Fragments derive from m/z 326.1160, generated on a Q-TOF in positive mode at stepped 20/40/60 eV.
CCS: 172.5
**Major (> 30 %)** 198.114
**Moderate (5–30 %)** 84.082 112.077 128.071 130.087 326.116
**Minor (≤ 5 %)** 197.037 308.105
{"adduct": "[M+H]+", "formula": "C16H20ClNO4", "smiles": "O=C(O)C1CCCN(C(=O)CCCOc2ccccc2Cl)C1", "name": "1-[4-(2-chlorophenoxy)butanoyl]piperidine-3-carboxylic acid"}
